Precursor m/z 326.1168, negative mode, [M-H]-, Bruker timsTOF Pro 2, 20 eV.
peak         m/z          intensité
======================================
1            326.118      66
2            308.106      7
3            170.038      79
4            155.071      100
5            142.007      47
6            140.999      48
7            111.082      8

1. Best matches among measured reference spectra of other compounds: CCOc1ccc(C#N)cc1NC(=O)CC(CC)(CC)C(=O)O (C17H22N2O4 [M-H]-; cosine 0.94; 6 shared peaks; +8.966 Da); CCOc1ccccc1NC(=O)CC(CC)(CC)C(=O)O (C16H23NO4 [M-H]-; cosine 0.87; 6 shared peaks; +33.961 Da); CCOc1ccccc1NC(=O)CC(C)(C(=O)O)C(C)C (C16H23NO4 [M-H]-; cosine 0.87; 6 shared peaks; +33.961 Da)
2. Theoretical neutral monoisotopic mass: 327.1237
3. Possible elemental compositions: C16H22ClNO4 (+1.0 ppm), C17H17F4NO (-1.7 ppm), C17H17N3O4 (+6.6 ppm), C9H18F5N3O4 (+7.1 ppm); 50 CHNOPSFCl formulas within 10 ppm
4. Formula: C16H22ClNO4
5. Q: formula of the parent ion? C16H21ClNO4-
6. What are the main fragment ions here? 308.106 C16H19ClNO3-, 170.038 C8H9ClNO-, 155.071 C8H11O3-, 142.007 C6H5ClNO-, 111.082 C7H11O-
7. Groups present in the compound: carboxylic acid; amide; benzene ring; aryl chloride
8. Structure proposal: CCOc1c(Cl)cccc1NC(=O)CC(CC)(CC)C(=O)O
